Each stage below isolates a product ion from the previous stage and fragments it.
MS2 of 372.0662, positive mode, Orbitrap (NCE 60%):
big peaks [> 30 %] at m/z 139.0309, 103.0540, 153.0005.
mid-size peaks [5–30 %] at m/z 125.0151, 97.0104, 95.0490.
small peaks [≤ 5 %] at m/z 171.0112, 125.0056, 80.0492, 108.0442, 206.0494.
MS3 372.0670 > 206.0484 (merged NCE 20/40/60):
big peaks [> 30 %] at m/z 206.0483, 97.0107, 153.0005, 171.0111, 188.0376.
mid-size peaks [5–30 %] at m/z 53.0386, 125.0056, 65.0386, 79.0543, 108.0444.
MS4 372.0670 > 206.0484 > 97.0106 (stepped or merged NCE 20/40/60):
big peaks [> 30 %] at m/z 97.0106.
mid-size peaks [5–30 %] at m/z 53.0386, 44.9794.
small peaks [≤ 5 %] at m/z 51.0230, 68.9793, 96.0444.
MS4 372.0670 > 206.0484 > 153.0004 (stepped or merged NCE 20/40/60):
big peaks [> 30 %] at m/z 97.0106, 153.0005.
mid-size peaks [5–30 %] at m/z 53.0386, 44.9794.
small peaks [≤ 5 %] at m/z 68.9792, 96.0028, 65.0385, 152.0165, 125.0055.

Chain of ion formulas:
C16H19ClNO5S+ -(C9H7ClO)-> C7H12NO4S+ -(C2H7NO4)-> C5H5S+
C16H19ClNO5S+ -(C9H7ClO)-> C7H12NO4S+ -(H7NO2)-> C7H5O2S+
adduct	[M+H]+
formula	C16H18ClNO5S
smiles	O=C(O)C1CCS(=O)(=O)C12CN(C(=O)CCc1ccccc1Cl)C2
